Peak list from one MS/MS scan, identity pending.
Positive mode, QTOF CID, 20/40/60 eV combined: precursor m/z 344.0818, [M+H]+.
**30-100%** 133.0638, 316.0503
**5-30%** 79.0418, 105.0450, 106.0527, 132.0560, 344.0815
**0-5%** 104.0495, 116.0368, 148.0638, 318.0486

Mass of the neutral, [M+H]+ basis: 344.0818 - 1.0073 = 343.0745 Da
Formula: C15H13N5O3S, +1.8 ppm, RDBE 12 (one of 94 candidates at 10 ppm).
Breaking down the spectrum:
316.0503 C13H10N5O3S+, loss of ethylene (C2H4)
132.0560 C7H6N3+, loss of C8H8N2O3S
116.0368 C7H4N2+, loss of C8H10N3O3S
106.0527 C6H6N2+, loss of C9H8N3O3S
105.0450 C6H5N2+, loss of C9H9N3O3S
Each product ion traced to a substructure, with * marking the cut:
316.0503 *c1noc2ncc(S(=O)(=O)Nc3cccc4[nH]ncc34)cc12
132.0560 *Nc1cccc2[nH]ncc12
116.0368 *c1cccc2[nH]ncc12
The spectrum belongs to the C15H13N5O3S compound CCc1noc2ncc(S(=O)(=O)Nc3cccc4[nH]ncc34)cc12.
